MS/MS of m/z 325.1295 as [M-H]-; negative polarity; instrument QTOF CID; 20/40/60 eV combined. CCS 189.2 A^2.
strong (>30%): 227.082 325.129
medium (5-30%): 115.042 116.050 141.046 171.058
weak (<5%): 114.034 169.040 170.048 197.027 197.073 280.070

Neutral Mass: 326.1379
Precursor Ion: C17H17N4O3-
Fragments: 227.082 C13H11N2O2-; 141.046 C9H5N2-; 116.050 C8H6N-
Formula: C17H18N4O3
Rdbe: 11
Groups: amide; benzene ring; indole; pyrazole
Smiles: Cn1cc(OC2COCC2NC(=O)c2ccc3[nH]ccc3c2)cn1
